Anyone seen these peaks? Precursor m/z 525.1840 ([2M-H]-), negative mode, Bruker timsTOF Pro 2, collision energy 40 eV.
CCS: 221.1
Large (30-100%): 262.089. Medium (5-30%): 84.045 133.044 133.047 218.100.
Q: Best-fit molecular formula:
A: C14H14FNO3
Q: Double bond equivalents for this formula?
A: 8
Q: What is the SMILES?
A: O=C(O)C1CC1C(=O)NC1CCc2cc(F)ccc21
Q: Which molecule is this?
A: 2-[(5-fluoro-2,3-dihydro-1H-inden-1-yl)carbamoyl]cyclopropane-1-carboxylic acid
